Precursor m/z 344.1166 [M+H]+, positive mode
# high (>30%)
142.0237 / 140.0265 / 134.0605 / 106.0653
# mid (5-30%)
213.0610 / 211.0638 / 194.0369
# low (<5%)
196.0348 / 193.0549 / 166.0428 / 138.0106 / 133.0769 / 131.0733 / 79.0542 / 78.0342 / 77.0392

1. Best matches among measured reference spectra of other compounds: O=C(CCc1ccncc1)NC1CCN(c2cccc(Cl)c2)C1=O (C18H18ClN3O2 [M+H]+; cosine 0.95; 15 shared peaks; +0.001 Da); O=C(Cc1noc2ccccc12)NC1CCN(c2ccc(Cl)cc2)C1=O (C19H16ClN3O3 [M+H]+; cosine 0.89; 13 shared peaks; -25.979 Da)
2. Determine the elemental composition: C18H18ClN3O2
3. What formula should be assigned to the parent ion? C18H19ClN3O2+
4. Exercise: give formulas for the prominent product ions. 211.0638 C10H12ClN2O+; 194.0369 C10H9ClNO+; 166.0428 C9H9ClN+; 140.0265 C7H7ClN+; 138.0106 C7H5ClN+; 134.0605 C8H8NO+; 133.0769 C8H9N2+; 106.0653 C7H8N+
5. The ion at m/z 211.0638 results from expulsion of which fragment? C8H7NO
6. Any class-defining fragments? 77.0392 = phenyl
7. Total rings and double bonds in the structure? 11
8. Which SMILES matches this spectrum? O=C(CCc1ccncc1)NC1CCN(c2ccc(Cl)cc2)C1=O
9. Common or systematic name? N-[1-(4-chlorophenyl)-2-oxopyrrolidin-3-yl]-3-(pyridin-4-yl)propanamide
10. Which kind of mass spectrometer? Bruker timsTOF Pro 2
11. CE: 40 eV
12. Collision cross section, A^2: 174.5
